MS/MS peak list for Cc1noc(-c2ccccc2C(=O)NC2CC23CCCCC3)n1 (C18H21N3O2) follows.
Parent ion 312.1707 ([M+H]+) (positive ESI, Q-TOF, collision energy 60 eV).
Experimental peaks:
75.0245 7
76.0195 2
77.0403 3
83.0252 4
90.0350 73
102.0347 100
104.0265 3
104.0504 5
116.0375 3
120.0447 3
131.0612 16
187.0509 7
Ion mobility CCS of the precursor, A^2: 176.6
